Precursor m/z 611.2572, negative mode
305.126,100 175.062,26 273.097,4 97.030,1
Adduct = [2M-H]-
Neutral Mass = 306.1328
Formula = C14H18N4O4
Smiles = COCC(C)(CC(=O)O)NC(=O)c1ccc2c(c1)nnn2C
Instrument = Bruker timsTOF Pro 2
Collision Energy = 40 eV
Ccs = 239.6
